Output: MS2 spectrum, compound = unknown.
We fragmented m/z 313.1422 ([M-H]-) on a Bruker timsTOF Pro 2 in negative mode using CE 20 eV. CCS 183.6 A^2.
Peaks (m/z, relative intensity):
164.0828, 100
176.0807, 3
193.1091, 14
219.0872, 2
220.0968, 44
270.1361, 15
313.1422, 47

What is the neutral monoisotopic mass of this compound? 314.1491. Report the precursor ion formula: C15H17N6O2-. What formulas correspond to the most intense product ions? 164.0828 C8H10N3O-. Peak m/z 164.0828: C8H10N3O-. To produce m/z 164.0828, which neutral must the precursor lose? C7H7N3O. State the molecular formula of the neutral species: C15H18N6O2. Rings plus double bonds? 10. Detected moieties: amide; pyridine; pyrazole. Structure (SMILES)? CCCCc1cc(NC(=O)Cn2nc3ccccn3c2=O)[nH]n1.
